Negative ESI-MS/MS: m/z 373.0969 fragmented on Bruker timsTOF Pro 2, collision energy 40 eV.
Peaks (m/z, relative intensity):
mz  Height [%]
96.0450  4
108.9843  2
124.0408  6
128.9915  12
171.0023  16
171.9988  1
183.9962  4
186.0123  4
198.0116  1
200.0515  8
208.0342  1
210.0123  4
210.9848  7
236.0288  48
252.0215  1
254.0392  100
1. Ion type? [M+HCOO]-
2. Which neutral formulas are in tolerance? C15H18ClFN2O3 (-0.9 ppm), C9H13FN10OS (+2.6 ppm), C11H20O11 (-5.7 ppm), C12H17F4N2O2P (+7.1 ppm), C11H14ClFN8O (+7.3 ppm); 71 CHNOPSFCl formulas within 10 ppm
3. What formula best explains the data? C15H18ClFN2O3
4. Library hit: 2-[1-(4-chloro-3-fluorobenzoyl)-3-hydroxypiperidin-3-yl]-N-methylacetamide
5. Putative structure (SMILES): N1(C(=O)c2ccc(Cl)c(F)c2)CCCC(O)(CC(=O)NC)C1
